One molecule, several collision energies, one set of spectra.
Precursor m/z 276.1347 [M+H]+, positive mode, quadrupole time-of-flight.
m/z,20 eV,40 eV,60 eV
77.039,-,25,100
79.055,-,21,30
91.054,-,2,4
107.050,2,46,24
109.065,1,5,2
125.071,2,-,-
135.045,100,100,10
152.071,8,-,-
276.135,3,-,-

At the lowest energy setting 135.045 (C8H7O2+) is the base peak; at the highest, 77.039 (C6H5+) is.
- What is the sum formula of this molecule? C14H17N3O3
- Elucidated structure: Cc1nc(C(C)(C)NC(=O)c2ccc(C)c(O)c2)no1
